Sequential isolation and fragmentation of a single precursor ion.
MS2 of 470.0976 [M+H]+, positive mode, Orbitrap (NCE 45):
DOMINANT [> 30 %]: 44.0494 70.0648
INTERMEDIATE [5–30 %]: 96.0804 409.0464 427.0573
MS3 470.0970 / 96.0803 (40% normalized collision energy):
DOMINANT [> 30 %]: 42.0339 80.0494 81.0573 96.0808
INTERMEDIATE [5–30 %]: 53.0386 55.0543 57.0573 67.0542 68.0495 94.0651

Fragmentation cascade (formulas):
C22H20ClF3NO5+, minus C16H10ClF3O5 gives C6H10N+
1. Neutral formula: C22H19ClF3NO5
2. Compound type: Flavones
3. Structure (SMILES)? CN1CCC(c2c(O)cc(O)c3c(=O)cc(-c4ccc(C(F)(F)F)cc4Cl)oc23)C1CO
4. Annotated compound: Voruciclib
